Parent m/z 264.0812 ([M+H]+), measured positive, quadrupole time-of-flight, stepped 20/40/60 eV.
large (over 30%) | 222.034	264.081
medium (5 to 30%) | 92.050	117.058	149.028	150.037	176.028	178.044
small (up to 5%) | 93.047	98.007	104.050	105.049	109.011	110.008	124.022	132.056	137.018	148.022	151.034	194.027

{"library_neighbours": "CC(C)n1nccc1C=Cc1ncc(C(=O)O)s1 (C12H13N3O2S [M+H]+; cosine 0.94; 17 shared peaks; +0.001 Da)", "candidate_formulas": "C7H16F3N3S2 (+0.6 ppm), C12H13N3O2S (+4.1 ppm), C10H15FNO4P (+6.3 ppm); 31 CHNOPSFCl formulas within 10 ppm", "formula": "C12H13N3O2S", "precursor_ion": "C12H14N3O2S+", "fragments": "222.034 C9H8N3O2S+, 178.044 C8H8N3S+, 117.058 C8H7N+", "rdbe": "8", "smiles": "CCCn1nccc1C=Cc1ncc(C(=O)O)s1"}
